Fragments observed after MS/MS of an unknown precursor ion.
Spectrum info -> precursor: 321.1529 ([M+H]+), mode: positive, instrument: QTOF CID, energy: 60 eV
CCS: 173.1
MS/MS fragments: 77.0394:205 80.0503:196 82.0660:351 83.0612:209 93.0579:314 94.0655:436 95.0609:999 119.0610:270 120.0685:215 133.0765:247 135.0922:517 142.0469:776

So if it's [M+H]+, the molecule itself is 321.1529 - 1.0073 = 320.1456 Da.
Exam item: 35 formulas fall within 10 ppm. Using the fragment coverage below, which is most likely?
C11H16N10O2 -0.5 ppm, 100%
C13H19F3N4O2 -1.2 ppm, 100%
C16H18F2N4O +2.4 ppm, 100%
C9H21N8O3P -5.6 ppm, 100%
C9H15F3N10 +7.2 ppm, 100%
In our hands C16H18F2N4O and C11H16N10O2 covered the product ions equally; we went with C16H18F2N4O (+2.4 ppm, RDBE 9).
Taking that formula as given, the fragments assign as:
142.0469 C7H6F2N+, loss of C9H13N3O
135.0922 C8H11N2+, loss of C8H8F2N2O
133.0765 C8H9N2+, loss of C8H10F2N2O
120.0685 C7H8N2+, loss of C9H11F2N2O
95.0609 C5H7N2+, loss of C11H12F2N2O
94.0655 C6H8N+, loss of C10H11F2N3O
82.0660 C5H8N+, loss of C11H11F2N3O
Rough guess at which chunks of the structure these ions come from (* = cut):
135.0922 *CCCC(*)c1ccnn1C
133.0765 *CCCC(*)c1ccnn1C
120.0685 *CCC(*)c1ccnn1C
95.0609 *C(*)c1ccnn1C
Top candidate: N-(3,4-difluorophenyl)-2-[2-(1-methyl-1H-pyrazol-5-yl)pyrrolidin-1-yl]acetamide, C16H18F2N4O, SMILES Cn1nccc1C1CCCN1CC(=O)Nc1ccc(F)c(F)c1
